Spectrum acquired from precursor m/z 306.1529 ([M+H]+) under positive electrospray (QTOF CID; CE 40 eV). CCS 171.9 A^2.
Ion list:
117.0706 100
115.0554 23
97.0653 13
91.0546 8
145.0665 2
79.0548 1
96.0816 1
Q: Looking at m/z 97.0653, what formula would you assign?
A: C6H9O+
Q: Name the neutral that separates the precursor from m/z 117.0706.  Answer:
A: C8H15NO2S
Q: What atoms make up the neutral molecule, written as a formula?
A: C17H23NO2S
Q: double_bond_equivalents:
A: 7
Q: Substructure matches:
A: amide, thioether, benzene ring
Q: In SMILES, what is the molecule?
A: CSC1(CNC(=O)C2(c3ccccc3)CC2)CCOCC1
